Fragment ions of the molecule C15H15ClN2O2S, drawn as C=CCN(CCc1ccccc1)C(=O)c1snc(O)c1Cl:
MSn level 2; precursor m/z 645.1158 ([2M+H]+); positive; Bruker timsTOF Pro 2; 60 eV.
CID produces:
91.057 584
105.070 415 C8H9+
106.065 999
167.017 58
208.112 655
